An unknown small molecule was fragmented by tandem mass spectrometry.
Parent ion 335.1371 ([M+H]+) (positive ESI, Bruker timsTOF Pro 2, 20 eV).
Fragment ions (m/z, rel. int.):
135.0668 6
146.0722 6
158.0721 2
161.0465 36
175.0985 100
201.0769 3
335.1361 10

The [M+H]+ assignment implies a neutral mass of 335.1371 - 1.0073 = 334.1298 Da.
Mass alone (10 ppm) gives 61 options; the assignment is C16H14N8O, error +2.3 ppm, RDBE 14.
With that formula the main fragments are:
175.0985 C9H11N4+, loss of C7H4N4O
161.0465 C7H5N4O+, loss of C9H10N4
146.0722 C8H8N3+, loss of C8H7N5O
135.0668 C6H7N4+, loss of C10H8N4O
Annotated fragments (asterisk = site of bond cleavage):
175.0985 *NCc1nncn1-c1ccccc1
161.0465 *C(=O)Nc1nc2ccccn2n1
146.0722 *c1nncn1-c1ccccc1
135.0668 *Nc1nc2ccccn2n1
The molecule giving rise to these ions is c1cccc(-n2cnnc2CNC(=O)Nc2nc3ccccn3n2)c1 (C16H14N8O).
